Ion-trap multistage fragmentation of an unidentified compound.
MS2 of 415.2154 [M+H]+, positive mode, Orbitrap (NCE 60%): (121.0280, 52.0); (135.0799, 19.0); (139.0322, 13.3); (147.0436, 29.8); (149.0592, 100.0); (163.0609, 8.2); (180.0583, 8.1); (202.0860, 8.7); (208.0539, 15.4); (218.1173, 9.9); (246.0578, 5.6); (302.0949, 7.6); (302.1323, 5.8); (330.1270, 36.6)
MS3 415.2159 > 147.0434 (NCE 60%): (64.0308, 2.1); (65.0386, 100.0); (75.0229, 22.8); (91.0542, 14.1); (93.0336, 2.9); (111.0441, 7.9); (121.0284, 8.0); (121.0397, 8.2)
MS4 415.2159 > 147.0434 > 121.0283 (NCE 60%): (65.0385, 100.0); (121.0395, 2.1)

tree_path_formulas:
C22H31N4O2S+ -(C13H24N4S)-> C9H7O2+ -(C2H2)-> C7H5O2+
FORMULA: C22H30N4O2S
SMILES: CCOc1ccc(C(=O)N2CCN(c3nc(CN4CCCCC4)cs3)CC2)cc1
NAME: 1-(4-ETHOXYBENZOYL)-4-{4-[(PIPERIDIN-1-YL)METHYL]-1,3-THIAZOL-2-YL}PIPERAZINE
